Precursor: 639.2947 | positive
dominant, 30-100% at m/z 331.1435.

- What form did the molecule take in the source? [2M+Na]+
- Assigned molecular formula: C16H21FN2O3
- Instrument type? Bruker timsTOF Pro 2
- Which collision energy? 40 eV
- Collision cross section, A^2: 254.5
